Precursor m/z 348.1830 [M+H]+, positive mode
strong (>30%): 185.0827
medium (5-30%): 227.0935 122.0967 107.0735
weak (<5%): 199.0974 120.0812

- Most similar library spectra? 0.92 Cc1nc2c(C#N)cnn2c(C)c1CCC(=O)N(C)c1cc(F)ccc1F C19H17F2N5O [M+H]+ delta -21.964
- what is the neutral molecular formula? C20H21N5O
- SMILES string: Cc1ccc(N(C)C(=O)CCc2c(C)nc3c(C#N)cnn3c2C)cc1
- Instrument: Bruker timsTOF Pro 2
- Energy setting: 40 eV
- CCS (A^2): 192.1
